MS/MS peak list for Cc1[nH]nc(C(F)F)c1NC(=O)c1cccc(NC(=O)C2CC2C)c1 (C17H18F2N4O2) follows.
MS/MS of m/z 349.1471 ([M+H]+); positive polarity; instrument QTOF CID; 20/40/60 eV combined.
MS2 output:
309.135: 100 C17H17N4O2+; 227.093: 75 C12H11N4O+; 83.050: 28 C5H7O+; 329.141: 19 C17H18FN4O2+; 202.087: 15 C12H12NO2+; 186.066: 7; 131.065: 5; 159.058: 4; 132.048: 3; 134.035: 3 C6H4N3O+; 247.099: 3 C12H12FN4O+; 174.092: 3 C11H12NO+; 120.045: 2 C7H6NO+; 184.078: 2; 267.091: 2; 92.050: 2 C6H6N+; 168.056: 2 C10H6N3+
Collision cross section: 188.1
